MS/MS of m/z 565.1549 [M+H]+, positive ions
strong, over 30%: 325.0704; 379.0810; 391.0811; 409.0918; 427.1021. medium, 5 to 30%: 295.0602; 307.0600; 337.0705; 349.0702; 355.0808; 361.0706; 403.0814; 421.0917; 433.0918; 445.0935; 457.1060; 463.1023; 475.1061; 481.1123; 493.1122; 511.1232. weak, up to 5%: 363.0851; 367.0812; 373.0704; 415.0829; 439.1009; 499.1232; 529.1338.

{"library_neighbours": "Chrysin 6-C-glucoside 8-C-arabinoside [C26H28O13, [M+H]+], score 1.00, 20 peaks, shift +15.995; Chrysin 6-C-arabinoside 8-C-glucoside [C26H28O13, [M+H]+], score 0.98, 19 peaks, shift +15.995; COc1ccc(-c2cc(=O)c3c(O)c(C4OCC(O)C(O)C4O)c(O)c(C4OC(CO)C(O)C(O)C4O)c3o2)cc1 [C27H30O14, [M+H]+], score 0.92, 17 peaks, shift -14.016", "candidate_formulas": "C26H28O14 (-0.5 ppm), C18H31F2N4O10PS (+1.7 ppm), C18H33Cl2F3N2O10 (+2.1 ppm), C21H22F6N8O2S (-2.6 ppm), C24H35ClFN2O4PS2 (+4.9 ppm); 391 CHNOPSFCl formulas within 5 ppm", "formula": "C26H28O14", "fragments": "427.1021 C22H19O9+, 409.0918 C22H17O8+, 379.0810 C21H15O7+", "class": "Flavonoid glycosides", "smiles": "O=c1cc(-c2ccc(O)cc2)oc2c(C3OC(CO)C(O)C(O)C3O)c(O)c(C3OCC(O)C(O)C3O)c(O)c12", "name": "Vicenin-1", "reported_from": "Passiflora incarnata, Vicia faba, Vitex polygama, among others", "instrument": "Orbitrap ID-X", "collision_energy": "NCE 30%"}
